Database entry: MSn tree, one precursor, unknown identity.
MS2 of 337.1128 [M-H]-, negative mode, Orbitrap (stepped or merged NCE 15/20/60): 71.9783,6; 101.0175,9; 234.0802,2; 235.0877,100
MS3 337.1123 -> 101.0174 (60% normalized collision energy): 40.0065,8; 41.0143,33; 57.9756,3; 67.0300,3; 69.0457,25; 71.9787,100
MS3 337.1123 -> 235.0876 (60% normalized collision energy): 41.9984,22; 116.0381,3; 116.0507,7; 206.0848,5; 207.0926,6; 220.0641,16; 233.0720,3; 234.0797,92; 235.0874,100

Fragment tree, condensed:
C18H17N4OS- -(C15H12N2O)-> C3H5N2S-
C18H17N4OS- -(C3H6N2S)-> C15H11N2O-
{"formula": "C18H18N4OS", "smiles": "CCNC(=S)Nn1c(-c2ccc(C)cc2)nc2ccccc2c1=O"}
